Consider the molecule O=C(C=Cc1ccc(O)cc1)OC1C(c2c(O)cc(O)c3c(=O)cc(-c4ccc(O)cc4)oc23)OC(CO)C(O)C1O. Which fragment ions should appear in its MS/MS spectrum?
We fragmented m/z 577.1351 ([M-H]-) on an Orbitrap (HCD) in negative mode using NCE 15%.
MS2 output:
293.0456 4 C17H9O5-
413.0870 100 C21H17O9-
431.0974 50 C21H19O10-
577.1348 5 C30H25O12-
